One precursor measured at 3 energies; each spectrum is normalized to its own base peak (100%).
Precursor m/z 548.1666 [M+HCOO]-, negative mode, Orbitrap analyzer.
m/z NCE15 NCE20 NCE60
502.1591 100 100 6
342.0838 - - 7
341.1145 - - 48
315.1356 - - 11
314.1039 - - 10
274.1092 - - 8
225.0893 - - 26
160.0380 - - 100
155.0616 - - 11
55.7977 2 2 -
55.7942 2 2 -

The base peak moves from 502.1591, C26H19F3N7O-, at the lowest energy to 160.0380, C7H5F3N-, at the highest.
fragments	502.1591 C26H19F3N7O-, 315.1356 C18H15N6-, 314.1039 C18H12N5O-, 225.0893 C11H9N6-, 160.0380 C7H5F3N-
formula	C26H20F3N7O
smiles	Cc1ccc(C(=O)Nc2cccc(C(F)(F)F)c2)cc1Nc1nc(-c2cccnc2)nc2c1cnn2C
name	NVP-BHG712
